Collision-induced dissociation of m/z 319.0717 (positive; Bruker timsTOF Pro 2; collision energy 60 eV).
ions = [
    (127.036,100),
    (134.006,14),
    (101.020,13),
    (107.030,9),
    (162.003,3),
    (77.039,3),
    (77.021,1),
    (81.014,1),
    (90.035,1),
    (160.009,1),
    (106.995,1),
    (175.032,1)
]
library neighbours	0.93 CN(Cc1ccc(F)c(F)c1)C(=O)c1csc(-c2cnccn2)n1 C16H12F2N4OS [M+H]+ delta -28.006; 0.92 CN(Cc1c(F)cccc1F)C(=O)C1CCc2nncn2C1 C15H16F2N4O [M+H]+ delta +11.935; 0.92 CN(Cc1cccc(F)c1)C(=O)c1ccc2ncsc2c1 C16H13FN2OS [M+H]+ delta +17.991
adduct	[M+H]+
neutral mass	318.0638
formula	C16H12F2N2OS
smiles	CN(Cc1c(F)cccc1F)C(=O)c1ccc2ncsc2c1
